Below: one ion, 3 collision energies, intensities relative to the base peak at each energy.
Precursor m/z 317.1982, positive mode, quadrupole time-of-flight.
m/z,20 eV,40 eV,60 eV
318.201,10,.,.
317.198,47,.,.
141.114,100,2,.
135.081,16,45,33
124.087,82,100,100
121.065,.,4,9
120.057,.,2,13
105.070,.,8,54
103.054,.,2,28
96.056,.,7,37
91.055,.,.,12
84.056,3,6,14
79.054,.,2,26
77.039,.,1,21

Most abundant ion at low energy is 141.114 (C6H13N4+); at high energy it is 124.087 (C6H10N3+).
1. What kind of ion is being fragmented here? [M+H]+
2. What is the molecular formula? C17H24N4O2
3. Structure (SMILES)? CCC(NC(=O)CC(C)c1cccc(OC)c1)c1nc(C)n[nH]1
4. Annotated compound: 3-(3-methoxyphenyl)-N-[1-(3-methyl-1H-1,2,4-triazol-5-yl)propyl]butanamide
